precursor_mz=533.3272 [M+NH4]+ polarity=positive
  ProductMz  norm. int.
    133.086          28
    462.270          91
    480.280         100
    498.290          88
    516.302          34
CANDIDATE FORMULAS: C27H47ClNO4P (+0.5 ppm), C26H45NO7S (+3.3 ppm), C25H43F5NO2P (-3.5 ppm), C19H37F4N9O3 (-4.2 ppm); 75 CHNOPSFCl formulas within 5 ppm
FORMULA: C26H45NO7S
NP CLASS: Terpenoids / Steroids
GROUPS: amide; alcohol; sulfonic acid; steroid-type tetracycle
SMILES: CC(CCC(=O)NCCS(=O)(=O)O)C1CCC2C3C(O)CC4CC(O)CCC4(C)C3CC(O)C12C
REPORTED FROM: Homo sapiens
INSTRUMENT: Orbitrap ID-X
COLLISION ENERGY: 15% (normalized)
